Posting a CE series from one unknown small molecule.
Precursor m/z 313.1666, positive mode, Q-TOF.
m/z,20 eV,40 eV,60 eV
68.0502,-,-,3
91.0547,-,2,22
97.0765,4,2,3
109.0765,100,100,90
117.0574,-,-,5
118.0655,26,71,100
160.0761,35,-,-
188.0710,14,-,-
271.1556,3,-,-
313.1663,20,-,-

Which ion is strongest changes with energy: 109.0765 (C6H9N2+) at the low end, 118.0655 (C8H8N+) at the high end.
Q: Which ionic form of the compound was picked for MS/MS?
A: [M+H]+
Q: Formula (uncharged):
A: C17H20N4O2
Q: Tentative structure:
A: N(Cc1cc(C)nn1C)C(=O)C1Cc2ccccc2N1C(C)=O
